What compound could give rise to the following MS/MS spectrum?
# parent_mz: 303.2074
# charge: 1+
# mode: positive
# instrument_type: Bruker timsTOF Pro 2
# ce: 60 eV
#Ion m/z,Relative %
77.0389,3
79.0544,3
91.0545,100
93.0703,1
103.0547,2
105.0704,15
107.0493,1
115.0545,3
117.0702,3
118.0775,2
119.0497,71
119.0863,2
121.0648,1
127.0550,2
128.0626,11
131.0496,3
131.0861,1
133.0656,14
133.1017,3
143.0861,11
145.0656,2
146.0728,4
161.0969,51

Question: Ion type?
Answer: [M+H]+
Question: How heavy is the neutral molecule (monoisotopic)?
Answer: 302.1994
Question: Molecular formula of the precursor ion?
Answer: C18H27N2O2+
Question: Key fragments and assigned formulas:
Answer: 161.0969 C11H13O+; 133.0656 C9H9O+; 119.0497 C8H7O+; 105.0704 C8H9+; 91.0545 C7H7+
Question: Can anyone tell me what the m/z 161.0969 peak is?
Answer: C11H13O+
Question: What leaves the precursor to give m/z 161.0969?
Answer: C7H14N2O
Question: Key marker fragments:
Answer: 91.0545 = benzyl/tropylium
Question: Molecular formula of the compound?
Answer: C18H26N2O2
Question: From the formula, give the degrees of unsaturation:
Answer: 7
Question: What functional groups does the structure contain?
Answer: amide, tertiary amine, benzene ring, piperidine
Question: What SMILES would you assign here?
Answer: O1c2ccc(CN3CCC(C(=O)NC)CC3)cc2CC1(C)C
